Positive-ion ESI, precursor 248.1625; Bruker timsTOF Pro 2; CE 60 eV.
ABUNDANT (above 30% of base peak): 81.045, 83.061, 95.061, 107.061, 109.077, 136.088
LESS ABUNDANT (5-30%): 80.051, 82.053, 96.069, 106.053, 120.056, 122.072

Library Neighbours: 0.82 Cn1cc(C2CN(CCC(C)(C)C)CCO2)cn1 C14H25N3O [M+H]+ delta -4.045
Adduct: [M+H]+
Formula: C11H17N7
Groups: tertiary amine; imidazole
Smiles: CCCn1nnnc1CN1CCn2ccnc2C1
